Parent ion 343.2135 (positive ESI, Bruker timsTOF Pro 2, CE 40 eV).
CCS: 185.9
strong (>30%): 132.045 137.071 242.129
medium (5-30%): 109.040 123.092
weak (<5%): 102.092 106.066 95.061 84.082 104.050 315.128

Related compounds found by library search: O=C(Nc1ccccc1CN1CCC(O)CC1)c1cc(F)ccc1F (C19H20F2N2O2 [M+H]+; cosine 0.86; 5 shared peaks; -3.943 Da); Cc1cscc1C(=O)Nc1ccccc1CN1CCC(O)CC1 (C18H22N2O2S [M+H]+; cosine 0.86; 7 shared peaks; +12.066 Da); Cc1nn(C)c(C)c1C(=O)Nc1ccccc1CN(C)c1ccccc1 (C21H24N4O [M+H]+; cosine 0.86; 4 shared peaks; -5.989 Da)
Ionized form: [M+H]+
Which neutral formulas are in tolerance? C19H26N4O2 (+1.9 ppm), C17H31N2O3P (-2.9 ppm), C14H24F2N8 (-8.7 ppm), C12H31N4O5P (+8.8 ppm), C24H26N2 (-9.9 ppm); 35 CHNOPSFCl formulas within 10 ppm
Formula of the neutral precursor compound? C19H26N4O2
Composition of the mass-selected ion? C19H27N4O2+
Peak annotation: 242.129 C14H16N3O+, 137.071 C7H9N2O+, 132.045 C8H6NO+, 109.040 C5H5N2O+, 102.092 C5H12NO+
Compound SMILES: CCn1ncc(C(=O)Nc2ccccc2CN2CCC(O)CC2)c1C
